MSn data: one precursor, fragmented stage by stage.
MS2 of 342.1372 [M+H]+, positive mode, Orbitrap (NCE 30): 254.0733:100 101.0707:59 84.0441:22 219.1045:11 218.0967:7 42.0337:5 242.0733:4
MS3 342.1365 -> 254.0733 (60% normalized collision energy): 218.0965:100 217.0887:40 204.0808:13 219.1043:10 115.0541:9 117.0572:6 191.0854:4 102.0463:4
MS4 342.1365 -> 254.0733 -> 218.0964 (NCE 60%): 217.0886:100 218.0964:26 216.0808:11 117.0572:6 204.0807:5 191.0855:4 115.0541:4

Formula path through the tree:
C19H21ClN3O+ -(C3H8N2O)-> C16H13ClN+ -(ClH)-> C16H12N+
{"formula": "C19H20ClN3O", "smiles": "NC(=O)CCNCC(c1ccccc1Cl)c1c[nH]c2ccccc12"}
